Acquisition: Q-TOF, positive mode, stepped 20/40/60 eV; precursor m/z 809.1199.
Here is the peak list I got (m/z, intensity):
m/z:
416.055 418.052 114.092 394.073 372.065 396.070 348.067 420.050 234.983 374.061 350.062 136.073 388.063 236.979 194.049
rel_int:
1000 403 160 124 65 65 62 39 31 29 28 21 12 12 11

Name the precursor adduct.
[2M+Na]+
Molecular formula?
C15H20ClNO7S
Exercise: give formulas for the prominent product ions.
348.067 C14H19ClNO5S+, 234.983 C8H8ClO4S+, 114.092 C6H12NO+
Identify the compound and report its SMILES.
COCC1(C(=O)O)CCCN1S(=O)(=O)c1cc(Cl)c(OC)cc1OC
What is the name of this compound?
1-(5-chloro-2,4-dimethoxybenzenesulfonyl)-2-(methoxymethyl)pyrrolidine-2-carboxylic acid
